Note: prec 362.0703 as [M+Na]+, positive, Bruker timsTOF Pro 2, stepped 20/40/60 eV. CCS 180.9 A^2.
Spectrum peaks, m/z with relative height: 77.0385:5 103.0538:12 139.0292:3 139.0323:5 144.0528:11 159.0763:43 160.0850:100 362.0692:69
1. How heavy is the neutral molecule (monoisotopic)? 339.0808
2. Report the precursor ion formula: C15H18ClN3NaO2S+
3. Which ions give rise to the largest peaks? 160.0850 C7H11N3Na+; 144.0528 C6H7N3Na+; 103.0538 C8H7+; 77.0385 C6H5+
4. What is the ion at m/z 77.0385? C6H5+
5. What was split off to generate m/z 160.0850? C8H7ClO2S
6. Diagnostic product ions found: 77.0385 = phenyl
7. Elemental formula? C15H18ClN3O2S
8. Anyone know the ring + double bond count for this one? 8
9. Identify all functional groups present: benzene ring, aryl chloride
10. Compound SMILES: Cc1nnc(CS(=O)(=O)C(C)c2ccccc2Cl)n1C1CC1
